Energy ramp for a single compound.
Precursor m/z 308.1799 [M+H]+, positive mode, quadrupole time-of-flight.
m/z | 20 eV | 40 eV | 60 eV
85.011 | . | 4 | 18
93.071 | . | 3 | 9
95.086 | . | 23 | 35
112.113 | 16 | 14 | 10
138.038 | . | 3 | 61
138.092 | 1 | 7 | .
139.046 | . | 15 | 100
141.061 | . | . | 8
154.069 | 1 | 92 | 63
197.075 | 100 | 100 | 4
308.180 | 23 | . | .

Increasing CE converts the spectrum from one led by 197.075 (C9H13N2OS+) to one led by 139.046 (C7H9NS+).
Q: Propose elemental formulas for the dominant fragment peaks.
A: 197.075 C9H13N2OS+, 154.069 C8H12NS+, 139.046 C7H9NS+, 138.038 C7H8NS+, 112.113 C7H14N+, 95.086 C7H11+
Q: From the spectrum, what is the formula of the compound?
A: C16H25N3OS
Q: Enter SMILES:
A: CC(C)c1nc(CCNC(=O)N2CC3CCCC3C2)cs1
